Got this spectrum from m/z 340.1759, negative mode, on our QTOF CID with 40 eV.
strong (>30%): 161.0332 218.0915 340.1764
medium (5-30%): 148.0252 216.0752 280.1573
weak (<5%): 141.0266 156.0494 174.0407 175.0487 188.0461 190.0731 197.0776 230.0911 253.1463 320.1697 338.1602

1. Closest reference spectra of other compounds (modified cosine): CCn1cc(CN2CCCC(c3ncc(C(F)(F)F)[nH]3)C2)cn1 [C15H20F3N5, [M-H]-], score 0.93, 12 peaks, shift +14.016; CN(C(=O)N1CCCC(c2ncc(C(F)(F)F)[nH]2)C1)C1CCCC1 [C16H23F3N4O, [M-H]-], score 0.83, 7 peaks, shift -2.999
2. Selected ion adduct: [M-H]-
3. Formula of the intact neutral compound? C16H22F3N5
4. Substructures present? tertiary amine, piperidine, imidazole, pyrazole, trifluoromethyl
5. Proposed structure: CCc1nn(C)cc1CN1CCCC(c2ncc(C(F)(F)F)[nH]2)C1
